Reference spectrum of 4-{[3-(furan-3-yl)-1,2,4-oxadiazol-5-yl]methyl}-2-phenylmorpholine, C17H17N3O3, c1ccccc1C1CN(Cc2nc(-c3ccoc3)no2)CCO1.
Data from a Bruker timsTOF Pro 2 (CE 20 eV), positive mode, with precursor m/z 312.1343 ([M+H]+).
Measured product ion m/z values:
strong (>30%): 176.1073 [C11H14NO+]
medium (5-30%): 192.0767 [C9H10N3O2+] 284.1393 [C16H18N3O2+] 312.1352 [C17H18N3O3+]
weak (<5%): 164.0830 [C8H10N3O+]
Ion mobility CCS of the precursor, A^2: 172.2
